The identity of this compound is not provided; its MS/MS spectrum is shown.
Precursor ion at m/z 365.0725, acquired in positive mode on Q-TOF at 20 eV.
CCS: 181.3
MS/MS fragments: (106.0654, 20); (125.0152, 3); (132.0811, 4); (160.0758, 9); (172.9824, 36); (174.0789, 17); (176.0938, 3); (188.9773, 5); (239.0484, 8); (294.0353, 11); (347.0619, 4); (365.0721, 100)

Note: [M+H]+ assumed; M = 365.0725 - 1.0073 = 364.0652 Da.
Elemental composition C17H17ClN2O3S (+1.1 ppm, RDBE 10), picked from 154 formulas within 10 ppm.
Fragment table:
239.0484 C10H11N2O3S+, loss of C7H7Cl
174.0789 C10H10N2O+, loss of C7H8ClO2S
172.9824 C7H6ClOS+, loss of C10H12N2O2
160.0758 C10H10NO+, loss of C7H8ClNO2S
106.0654 C7H8N+, loss of C10H10ClNO3S
Product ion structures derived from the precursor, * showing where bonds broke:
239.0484 *S(=O)(=O)NC1CCN(c2ccccc2)C1=O
174.0789 *NC1CCN(c2ccccc2)C1=O
160.0758 *C1CCN(c2ccccc2)C1=O
106.0654 *CN(*)c1ccccc1
Output: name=2-chloro-3-methyl-N-(2-oxo-1-phenylpyrrolidin-3-yl)benzene-1-sulfonamide; formula=C17H17ClN2O3S; smiles=Cc1cccc(S(=O)(=O)NC2CCN(c3ccccc3)C2=O)c1Cl
